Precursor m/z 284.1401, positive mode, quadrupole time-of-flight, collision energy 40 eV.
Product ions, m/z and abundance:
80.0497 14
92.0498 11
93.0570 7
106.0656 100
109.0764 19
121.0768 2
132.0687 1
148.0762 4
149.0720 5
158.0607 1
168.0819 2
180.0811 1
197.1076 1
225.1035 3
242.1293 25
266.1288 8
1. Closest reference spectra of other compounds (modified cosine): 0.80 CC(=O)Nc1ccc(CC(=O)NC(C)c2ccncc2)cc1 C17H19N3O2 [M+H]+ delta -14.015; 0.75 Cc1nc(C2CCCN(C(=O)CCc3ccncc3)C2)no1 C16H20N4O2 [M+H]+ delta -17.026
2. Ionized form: [M+H]+
3. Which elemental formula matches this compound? C16H17N3O2
4. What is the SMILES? CC(=O)Nc1ccc(CC(=O)NCc2ccncc2)cc1
